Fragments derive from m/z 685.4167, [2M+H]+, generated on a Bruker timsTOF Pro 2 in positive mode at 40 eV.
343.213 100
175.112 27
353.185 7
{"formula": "C19H26N4O2", "rdbe": "9", "groups": "amide; benzene ring; piperidine", "name": "5-{1-[4-(2-methylbutan-2-yl)benzoyl]piperidin-4-yl}-2,3-dihydro-1H-1,2,4-triazol-3-one", "smiles": "c1(C(=O)N2CCC(c3nc(=O)[nH][nH]3)CC2)ccc(C(C)(C)CC)cc1"}
